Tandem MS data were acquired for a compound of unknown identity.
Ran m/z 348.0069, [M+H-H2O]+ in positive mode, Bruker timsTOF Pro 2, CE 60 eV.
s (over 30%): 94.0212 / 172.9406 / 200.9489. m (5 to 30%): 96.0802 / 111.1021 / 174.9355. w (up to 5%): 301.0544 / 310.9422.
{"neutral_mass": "365.0097", "precursor_ion": "C13H16BrFNO2S+", "fragments": "172.9406 C6H3BrF+, 96.0802 C6H10N+, 94.0212 C6H3F+", "formula": "C13H17BrFNO3S", "rdbe": "5", "groups": "alcohol; sulfonamide; benzene ring; piperidine; aryl fluoride; aryl bromide", "name": "1-(5-bromo-2-fluorobenzenesulfonyl)-4-ethylpiperidin-4-ol", "smiles": "CCC1(O)CCN(S(=O)(=O)c2cc(Br)ccc2F)CC1"}
